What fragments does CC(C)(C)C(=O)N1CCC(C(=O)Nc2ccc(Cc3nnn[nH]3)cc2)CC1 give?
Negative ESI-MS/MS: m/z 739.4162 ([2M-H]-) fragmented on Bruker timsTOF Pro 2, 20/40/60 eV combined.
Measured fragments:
>30% at m/z 369.2035.
5-30% at m/z 326.1861.
<5% at m/z 314.1884.
